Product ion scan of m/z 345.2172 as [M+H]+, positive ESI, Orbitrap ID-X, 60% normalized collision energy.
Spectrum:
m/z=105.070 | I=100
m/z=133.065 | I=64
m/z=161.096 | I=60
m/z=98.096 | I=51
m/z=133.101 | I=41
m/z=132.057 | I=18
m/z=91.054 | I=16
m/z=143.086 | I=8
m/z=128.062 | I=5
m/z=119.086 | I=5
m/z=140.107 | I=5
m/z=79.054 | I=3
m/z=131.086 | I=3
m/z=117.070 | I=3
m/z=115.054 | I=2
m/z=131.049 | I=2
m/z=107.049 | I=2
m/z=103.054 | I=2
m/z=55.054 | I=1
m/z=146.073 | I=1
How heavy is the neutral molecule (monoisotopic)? 344.2100. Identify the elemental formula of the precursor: C20H29N2O3+. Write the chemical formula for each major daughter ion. 161.096 C11H13O+, 133.065 C9H9O+, 105.070 C8H9+. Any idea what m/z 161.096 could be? C11H13O+. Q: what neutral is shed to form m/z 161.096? C9H16N2O2. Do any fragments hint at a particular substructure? 91.054 = benzyl/tropylium. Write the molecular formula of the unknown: C20H28N2O3. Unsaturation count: 8. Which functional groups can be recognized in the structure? amide; benzene ring. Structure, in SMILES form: CCc1cccc2c1OCCC2NC(=O)C1(NC(C)=O)CCCCC1. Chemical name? 1-acetamido-N-(8-ethyl-3,4-dihydro-2H-1-benzopyran-4-yl)cyclohexane-1-carboxamide.
